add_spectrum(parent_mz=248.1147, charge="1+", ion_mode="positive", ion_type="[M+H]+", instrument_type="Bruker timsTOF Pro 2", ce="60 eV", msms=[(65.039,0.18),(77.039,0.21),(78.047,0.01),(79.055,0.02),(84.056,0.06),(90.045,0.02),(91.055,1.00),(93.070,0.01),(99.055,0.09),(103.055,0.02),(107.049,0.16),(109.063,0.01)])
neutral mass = 247.1069
precursor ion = C11H14N5O2+
fragments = 107.049 C7H7O+, 91.055 C7H7+, 77.039 C6H5+, 65.039 C5H5+
diagnostic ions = 77.039 = phenyl
formula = C11H13N5O2
rdbe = 8
groups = amide, benzene ring
smiles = C(Oc1ccc(C)cc1)C(=O)Nc1nnn(C)n1
